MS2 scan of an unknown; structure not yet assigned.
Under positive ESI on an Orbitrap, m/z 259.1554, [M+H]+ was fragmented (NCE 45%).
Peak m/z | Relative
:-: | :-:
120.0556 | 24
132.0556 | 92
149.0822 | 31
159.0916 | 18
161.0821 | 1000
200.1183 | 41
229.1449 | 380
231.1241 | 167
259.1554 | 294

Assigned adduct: [M+H]+. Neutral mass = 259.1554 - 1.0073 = 258.1481 Da.
Note: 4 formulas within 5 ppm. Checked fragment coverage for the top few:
C14H18N4O +0.2 ppm, 100%
C6H20ClFN8 -0.9 ppm, 10%
C14H26S2 +2.1 ppm, 10%
C11H19FN4O2 -4.2 ppm, 31%
Most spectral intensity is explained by C14H18N4O; it sits at +0.2 ppm with RDBE 8.
Working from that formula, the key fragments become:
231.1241 C12H15N4O+, loss of ethylene (C2H4)
229.1449 C13H17N4+, loss of formaldehyde (CH2O)
200.1183 C12H14N3+, loss of C2H5NO
161.0821 C8H9N4+, loss of C6H10O
149.0822 C7H9N4+, loss of C7H10O
132.0556 C7H6N3+, loss of C7H13NO
Parts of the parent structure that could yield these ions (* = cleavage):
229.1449 *CC1(*)CCN(c2nc(C)nc3[nH]ccc23)CC1
149.0822 *N(*)c1nc(C)nc2[nH]ccc12
132.0556 *c1nc(C)nc2[nH]ccc12
The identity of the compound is Cc1nc(N2CCC3(CCO3)CC2)c2cc[nH]c2n1, formula C14H18N4O.
